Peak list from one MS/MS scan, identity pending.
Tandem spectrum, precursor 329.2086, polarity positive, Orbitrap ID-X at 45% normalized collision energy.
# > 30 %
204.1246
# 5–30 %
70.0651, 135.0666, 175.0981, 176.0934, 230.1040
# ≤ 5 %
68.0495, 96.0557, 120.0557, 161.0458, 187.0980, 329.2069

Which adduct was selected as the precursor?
[M+H]+
From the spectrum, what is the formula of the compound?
C17H24N6O
Functional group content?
aniline nitrogen, urea, pyrrolidine, imidazole
SMILES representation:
CC1CCCC1NC(=O)N1CCC(Nc2ccc3nccn3n2)C1
